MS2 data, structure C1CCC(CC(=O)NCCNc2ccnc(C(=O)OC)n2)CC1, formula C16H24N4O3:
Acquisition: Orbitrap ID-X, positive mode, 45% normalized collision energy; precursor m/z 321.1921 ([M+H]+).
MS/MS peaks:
high (>30%):
180.077 [C8H10N3O2+]; 168.139 [C10H18NO+]
mid (5-30%):
197.104 [C8H13N4O2+]; 154.061 [C6H8N3O2+]; 137.083 [C6H9N4+]; 122.072 [C6H8N3+]; 112.051 [C4H6N3O+]; 97.101 [C7H13+]; 96.056 [C4H6N3+]; 86.060 [C4H8NO+]; 55.054 [C4H7+]; 44.050 [C2H6N+]
low (<5%):
166.123 [C10H16NO+]; 140.046 [C5H6N3O2+]; 139.098 [C6H11N4+]; 138.066 [C6H8N3O+]
